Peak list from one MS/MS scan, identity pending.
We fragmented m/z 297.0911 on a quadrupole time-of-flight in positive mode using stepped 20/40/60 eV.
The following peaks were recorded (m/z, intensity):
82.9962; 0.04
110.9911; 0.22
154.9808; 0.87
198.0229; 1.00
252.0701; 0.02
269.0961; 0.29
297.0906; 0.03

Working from [M+H]+: M = 297.0911 - 1.0073 = 296.0838 Da.
Taking C13H16N2O4S from the 48 candidates at 10 ppm (+2.5 ppm error, RDBE 7).
Observed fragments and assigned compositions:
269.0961 C12H17N2O3S+, loss of carbon monoxide (CO)
198.0229 C8H8NO3S+, loss of C5H9NO
154.9808 C6H3O3S+, loss of C7H14N2O
110.9911 C5H3OS+, loss of C8H14N2O3
82.9962 C4H3S+, loss of C9H14N2O4
Likely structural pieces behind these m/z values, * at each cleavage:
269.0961 *NCCN(C(=O)c1ccc(C(=O)O)s1)C(*)C(C)C
198.0229 *CCN(*)C(=O)c1ccc(C(=O)O)s1
154.9808 *C(=O)c1ccc(C(=O)O)s1
82.9962 *c1ccc(*)s1
Hence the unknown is CC(C)C1C(=O)NCCN1C(=O)c1ccc(C(=O)O)s1, corresponding to C13H16N2O4S.
Remember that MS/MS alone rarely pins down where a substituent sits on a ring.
